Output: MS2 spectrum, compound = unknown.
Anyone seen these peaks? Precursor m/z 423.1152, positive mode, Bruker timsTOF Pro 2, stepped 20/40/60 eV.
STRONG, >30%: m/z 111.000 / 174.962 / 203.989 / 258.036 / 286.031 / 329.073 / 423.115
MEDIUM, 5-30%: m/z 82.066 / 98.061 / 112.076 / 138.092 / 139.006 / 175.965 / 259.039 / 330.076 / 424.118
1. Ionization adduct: [M+H]+
2. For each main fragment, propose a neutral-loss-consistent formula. 329.073 C14H18ClN2O3S+, 286.031 C12H13ClNO3S+, 258.036 C11H13ClNO2S+, 203.989 C7H7ClNO2S+, 174.962 C6H4ClO2S+, 138.092 C8H12NO+, 111.000 C6H4Cl+, 82.066 C5H8N+
3. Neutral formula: C20H23ClN2O4S
4. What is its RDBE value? 10
5. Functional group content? amide; sulfonamide; benzene ring; piperidine; aryl chloride
6. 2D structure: c1cc(S(=O)(=O)N2CCC(C(=O)NCCOc3ccccc3)CC2)ccc1Cl
